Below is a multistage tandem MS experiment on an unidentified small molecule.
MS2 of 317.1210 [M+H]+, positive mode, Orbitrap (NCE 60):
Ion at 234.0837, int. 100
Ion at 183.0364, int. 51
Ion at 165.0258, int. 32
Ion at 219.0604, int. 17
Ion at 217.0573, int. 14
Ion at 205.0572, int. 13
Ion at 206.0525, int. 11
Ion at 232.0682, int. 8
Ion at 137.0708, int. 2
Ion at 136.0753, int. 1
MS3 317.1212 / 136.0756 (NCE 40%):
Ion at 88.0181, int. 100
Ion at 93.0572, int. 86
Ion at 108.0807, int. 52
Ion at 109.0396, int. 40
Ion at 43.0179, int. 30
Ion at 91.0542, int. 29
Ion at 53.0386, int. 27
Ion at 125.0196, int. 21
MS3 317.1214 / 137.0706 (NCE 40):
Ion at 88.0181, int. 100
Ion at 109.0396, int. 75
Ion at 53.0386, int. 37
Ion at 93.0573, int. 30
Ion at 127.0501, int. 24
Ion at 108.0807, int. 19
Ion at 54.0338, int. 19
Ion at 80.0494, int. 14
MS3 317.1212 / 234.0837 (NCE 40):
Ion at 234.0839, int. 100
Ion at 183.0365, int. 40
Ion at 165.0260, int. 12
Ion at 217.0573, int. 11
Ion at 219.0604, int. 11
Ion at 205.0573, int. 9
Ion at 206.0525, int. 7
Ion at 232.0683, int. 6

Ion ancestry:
C16H15F2N4O+, minus C8H5F2N3 gives C8H10NO+
C16H15F2N4O+, minus C9H6F2N2 gives C7H9N2O+
C16H15F2N4O+, minus C4H5NO gives C12H10F2N3+
Q: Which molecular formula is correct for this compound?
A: C16H14F2N4O
Q: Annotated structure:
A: Cc1cc(C2CCCN2c2cnc3cc(F)c(F)cc3n2)no1
